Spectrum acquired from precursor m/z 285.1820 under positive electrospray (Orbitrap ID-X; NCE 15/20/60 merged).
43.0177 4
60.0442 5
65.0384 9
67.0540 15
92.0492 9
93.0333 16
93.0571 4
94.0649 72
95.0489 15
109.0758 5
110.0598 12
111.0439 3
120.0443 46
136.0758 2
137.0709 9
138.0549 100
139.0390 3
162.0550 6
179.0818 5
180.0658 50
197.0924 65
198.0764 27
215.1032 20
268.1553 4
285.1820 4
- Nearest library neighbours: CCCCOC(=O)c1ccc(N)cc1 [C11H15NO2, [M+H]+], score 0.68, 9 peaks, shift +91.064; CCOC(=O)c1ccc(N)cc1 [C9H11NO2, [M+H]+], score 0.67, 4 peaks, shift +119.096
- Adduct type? [M+H]+
- What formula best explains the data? C14H24N2O4
- Write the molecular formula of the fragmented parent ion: C14H25N2O4+
- Give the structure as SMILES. CCC(CC)OC1C=C(C(=O)O)CC(N)C1NC(C)=O
- What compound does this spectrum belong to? Oseltamivir acid
